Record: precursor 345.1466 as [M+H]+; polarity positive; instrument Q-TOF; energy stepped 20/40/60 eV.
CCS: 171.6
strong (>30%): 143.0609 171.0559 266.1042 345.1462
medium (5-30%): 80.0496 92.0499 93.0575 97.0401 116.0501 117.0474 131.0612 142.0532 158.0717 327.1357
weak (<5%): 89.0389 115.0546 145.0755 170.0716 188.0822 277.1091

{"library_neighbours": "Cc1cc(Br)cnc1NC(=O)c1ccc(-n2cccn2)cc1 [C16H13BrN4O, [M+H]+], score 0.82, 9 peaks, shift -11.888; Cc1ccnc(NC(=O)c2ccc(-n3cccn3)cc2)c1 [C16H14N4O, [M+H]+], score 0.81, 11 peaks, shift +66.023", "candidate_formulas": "C21H19F3O (+1.5 ppm), C19H16N6O (+2.2 ppm), C15H21FN2O6 (+2.8 ppm), C13H29ClN2O2S2 (+10.0 ppm); 69 CHNOPSFCl formulas within 10 ppm", "formula": "C19H16N6O", "smiles": "O=C(Nc1ccn(Cc2ccncc2)n1)c1cccc(-n2cccn2)c1"}
